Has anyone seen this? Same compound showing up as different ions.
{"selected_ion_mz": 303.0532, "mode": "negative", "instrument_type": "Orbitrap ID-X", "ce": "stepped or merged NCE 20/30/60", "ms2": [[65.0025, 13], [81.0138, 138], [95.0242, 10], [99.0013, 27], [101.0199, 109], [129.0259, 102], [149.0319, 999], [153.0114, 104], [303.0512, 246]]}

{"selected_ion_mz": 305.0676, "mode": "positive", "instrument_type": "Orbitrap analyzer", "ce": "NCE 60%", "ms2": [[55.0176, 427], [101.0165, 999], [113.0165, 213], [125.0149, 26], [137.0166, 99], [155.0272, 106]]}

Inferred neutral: 304.0605 from 303.0532 as [M-H]-; 304.0603 from 305.0676 as [M+H]+
{"formula": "C11H11F3N4OS", "smiles": "Cc1cc(C(F)(F)F)nn1CCC(=O)Nc1nccs1"}
